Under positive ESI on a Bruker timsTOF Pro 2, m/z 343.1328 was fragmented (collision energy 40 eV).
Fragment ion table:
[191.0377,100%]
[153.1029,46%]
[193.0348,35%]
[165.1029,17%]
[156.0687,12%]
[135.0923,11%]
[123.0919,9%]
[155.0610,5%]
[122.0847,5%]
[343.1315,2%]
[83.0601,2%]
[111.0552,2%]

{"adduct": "[M+H]+", "neutral_mass": "342.1247", "formula": "C18H19ClN4O", "rdbe": "11", "smiles": "Cn1ccnc1C1OCCC1CNc1ccnc2ccc(Cl)cc12"}
